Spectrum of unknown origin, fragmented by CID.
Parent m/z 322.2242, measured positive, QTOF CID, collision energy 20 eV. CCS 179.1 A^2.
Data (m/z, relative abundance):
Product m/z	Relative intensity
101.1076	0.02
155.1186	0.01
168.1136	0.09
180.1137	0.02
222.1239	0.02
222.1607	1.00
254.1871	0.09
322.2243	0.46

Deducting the [M+H]+ adduct from the precursor gives 322.2242 - 1.0073 = 321.2169 Da.
11 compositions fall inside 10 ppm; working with C16H27N5O2 (+1.4 ppm; RDBE 6).
Consistent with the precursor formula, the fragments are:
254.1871 C13H24N3O2+, loss of C3H4N2
222.1607 C12H20N3O+, loss of C4H8N2O
168.1136 C8H14N3O+, loss of C8H14N2O
Fragment-to-structure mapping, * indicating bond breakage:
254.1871 *C1CC(OC)CN1CCC(=O)N1CCN(C)CC1
222.1607 *C1CC(*)N(CCC(=O)N2CCN(C)CC2)C1
168.1136 *N1CC(OC)CC1c1ncc[nH]1
On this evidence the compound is 3-[(4R)-2-(1H-imidazol-2-yl)-4-methoxypyrrolidin-1-yl]-1-(4-methylpiperazin-1-yl)propan-1-one (C16H27N5O2), SMILES c1c[nH]c(C2CC(OC)CN2CCC(=O)N2CCN(C)CC2)n1.
